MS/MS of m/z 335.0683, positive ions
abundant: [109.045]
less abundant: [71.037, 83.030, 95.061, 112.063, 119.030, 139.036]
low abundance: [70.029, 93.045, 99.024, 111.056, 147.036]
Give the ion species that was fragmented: [M+H]+
Which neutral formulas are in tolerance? C13H13F3N2O3S (+3.4 ppm), C10H17F2O8P (-5.6 ppm), C10H17F3N2O3S2 (-6.7 ppm); 105 CHNOPSFCl formulas within 10 ppm
Provide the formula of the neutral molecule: C13H13F3N2O3S
Which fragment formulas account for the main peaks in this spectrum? 139.036 C8H5F2+; 112.063 C5H8N2O+; 111.056 C5H7N2O+
SMILES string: Cc1noc(NS(=O)(=O)c2ccc(CC(F)(F)F)cc2)c1C
Instrument: Bruker timsTOF Pro 2
CE: 60 eV
CCS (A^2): 175.0
